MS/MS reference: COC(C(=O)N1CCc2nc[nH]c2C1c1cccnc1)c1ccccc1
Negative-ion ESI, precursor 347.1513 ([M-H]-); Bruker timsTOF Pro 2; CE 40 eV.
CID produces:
BEGIN PEAKS
116.0506;3
141.0456;3
143.0619;33
155.0488;3
168.0574;100
170.0729;86
172.0881;4
199.0997;3
225.0782;7
END PEAKS
